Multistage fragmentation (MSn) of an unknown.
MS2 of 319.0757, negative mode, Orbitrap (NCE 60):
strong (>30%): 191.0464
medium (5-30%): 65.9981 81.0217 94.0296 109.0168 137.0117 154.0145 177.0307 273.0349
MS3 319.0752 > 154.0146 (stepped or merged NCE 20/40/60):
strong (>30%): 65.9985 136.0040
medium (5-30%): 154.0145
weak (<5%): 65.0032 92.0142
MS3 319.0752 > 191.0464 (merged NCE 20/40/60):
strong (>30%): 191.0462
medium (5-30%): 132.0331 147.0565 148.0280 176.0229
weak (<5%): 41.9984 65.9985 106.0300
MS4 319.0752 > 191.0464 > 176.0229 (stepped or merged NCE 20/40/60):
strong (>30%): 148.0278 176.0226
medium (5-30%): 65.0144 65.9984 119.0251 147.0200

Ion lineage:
C15H15N2O4S- -(C6H8OS)-> C9H7N2O3- -(CH3)-> C8H4N2O3-
Q: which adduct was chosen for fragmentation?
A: [M-H]-
Q: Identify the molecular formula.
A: C15H16N2O4S
Q: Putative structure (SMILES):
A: COc1cc(=O)[nH]cc1C(=O)N1CCOC(c2ccsc2)C1
